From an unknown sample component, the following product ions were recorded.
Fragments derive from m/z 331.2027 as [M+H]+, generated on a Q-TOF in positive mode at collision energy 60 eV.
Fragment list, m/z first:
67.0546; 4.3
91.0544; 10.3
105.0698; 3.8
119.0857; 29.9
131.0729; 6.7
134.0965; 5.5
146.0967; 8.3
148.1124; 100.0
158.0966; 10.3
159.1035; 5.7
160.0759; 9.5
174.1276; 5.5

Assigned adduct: [M+H]+. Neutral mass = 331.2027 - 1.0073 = 330.1954 Da.
26 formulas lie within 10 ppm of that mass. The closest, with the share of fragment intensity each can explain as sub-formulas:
C12H26N8OS +1.2 ppm, 87%
C19H26N2O3 +3.3 ppm, 97%
C17H28F2N2S +3.9 ppm, 87%
C17H23FN6 -4.2 ppm, 92%
Fragments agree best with C19H26N2O3, which has 8 rings plus double bonds and a +3.3 ppm error.
Can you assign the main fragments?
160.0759 C10H10NO+, loss of C9H17NO2
158.0966 C11H12N+, loss of C8H15NO3
148.1124 C10H14N+, loss of C9H13NO3
146.0967 C10H12N+, loss of C9H15NO3
119.0857 C9H11+, loss of C10H16N2O3
Which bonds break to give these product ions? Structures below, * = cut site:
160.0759 *C(=O)N(*)c1c(C)cc(C)cc1C
158.0966 *CCN(*)c1c(C)cc(C)cc1C
148.1124 *CN(*)c1c(C)cc(C)cc1C
146.0967 *CN(*)c1c(C)cc(C)cc1C
Our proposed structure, Cc1cc(C)c(N2CCC(NC(=O)C3(O)CCCC3)C2=O)c(C)c1, matches the formula C19H26N2O3.
